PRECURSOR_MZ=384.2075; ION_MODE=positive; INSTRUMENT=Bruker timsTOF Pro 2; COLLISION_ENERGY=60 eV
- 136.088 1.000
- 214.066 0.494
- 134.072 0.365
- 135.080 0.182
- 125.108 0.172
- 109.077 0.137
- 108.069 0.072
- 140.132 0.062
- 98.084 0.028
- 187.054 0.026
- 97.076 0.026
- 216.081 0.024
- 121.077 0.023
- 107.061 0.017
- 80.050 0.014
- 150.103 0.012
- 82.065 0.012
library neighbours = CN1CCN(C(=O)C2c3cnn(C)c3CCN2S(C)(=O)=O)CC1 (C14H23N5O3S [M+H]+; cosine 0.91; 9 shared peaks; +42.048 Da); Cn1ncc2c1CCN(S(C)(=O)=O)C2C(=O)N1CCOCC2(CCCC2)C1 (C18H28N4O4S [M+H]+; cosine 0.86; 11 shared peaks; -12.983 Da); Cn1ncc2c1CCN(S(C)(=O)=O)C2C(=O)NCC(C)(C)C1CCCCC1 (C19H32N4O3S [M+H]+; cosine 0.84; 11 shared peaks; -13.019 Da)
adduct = [M+H]+
formula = C17H29N5O3S
precursor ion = C17H30N5O3S+
rdbe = 6
smiles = CC(C)N1CCCN(C(=O)C2c3cnn(C)c3CCN2S(C)(=O)=O)CC1
name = 1-{5-methanesulfonyl-1-methyl-1H,4H,5H,6H,7H-pyrazolo[4,3-c]pyridine-4-carbonyl}-4-(propan-2-yl)-1,4-diazepane
